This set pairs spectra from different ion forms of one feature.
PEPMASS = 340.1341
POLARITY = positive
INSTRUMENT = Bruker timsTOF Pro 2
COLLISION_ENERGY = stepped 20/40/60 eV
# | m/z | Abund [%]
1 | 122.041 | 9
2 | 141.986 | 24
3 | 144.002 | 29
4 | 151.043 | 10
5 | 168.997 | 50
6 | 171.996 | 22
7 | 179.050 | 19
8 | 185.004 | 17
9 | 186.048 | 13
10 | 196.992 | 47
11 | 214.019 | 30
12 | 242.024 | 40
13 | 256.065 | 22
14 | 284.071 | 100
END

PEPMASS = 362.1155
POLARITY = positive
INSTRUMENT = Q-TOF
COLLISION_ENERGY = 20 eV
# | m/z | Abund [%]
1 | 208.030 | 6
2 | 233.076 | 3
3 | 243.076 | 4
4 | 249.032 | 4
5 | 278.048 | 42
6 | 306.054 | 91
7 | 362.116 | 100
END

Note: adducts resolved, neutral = 339.1268 from 340.1341 as [M+H]+, 339.1263 from 362.1155 as [M+Na]+.
- Deduce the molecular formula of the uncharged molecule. C15H19ClFN5O
- Fragment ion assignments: from the [M+Na]+ precursor, 306.054 C11H11ClFN5NaO+, 208.030 C9H9ClFNNa+
- Write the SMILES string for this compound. CC(C)N(C(=O)c1nnn(C(C)(C)C)n1)c1ccc(F)cc1Cl
